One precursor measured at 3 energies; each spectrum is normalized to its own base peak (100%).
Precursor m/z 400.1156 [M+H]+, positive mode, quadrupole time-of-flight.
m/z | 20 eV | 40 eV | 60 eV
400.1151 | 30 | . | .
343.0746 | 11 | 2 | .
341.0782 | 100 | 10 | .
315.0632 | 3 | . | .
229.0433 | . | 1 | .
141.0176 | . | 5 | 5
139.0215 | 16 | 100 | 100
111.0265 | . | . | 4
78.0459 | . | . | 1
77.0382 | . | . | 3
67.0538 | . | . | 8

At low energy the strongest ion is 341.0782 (C18H17N2OS2+), but at high energy 139.0215 (C7H7OS+) outgrows it.
- What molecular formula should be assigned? C20H21N3O2S2
- Output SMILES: CC(=O)NC(C)c1ccc(-c2csc(NC(=O)c3cc(C)c(C)s3)n2)cc1
